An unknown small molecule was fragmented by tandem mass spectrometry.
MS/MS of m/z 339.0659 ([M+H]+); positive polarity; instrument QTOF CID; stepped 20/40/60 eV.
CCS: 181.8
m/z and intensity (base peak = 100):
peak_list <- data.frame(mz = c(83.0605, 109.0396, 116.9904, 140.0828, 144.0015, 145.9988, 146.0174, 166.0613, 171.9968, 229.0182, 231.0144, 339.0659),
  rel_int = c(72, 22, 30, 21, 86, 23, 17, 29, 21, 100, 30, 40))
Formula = C14H12ClFN4O3
Smiles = O=C(NCc1nc(C2CC2)no1)C(=O)Nc1ccc(Cl)cc1F
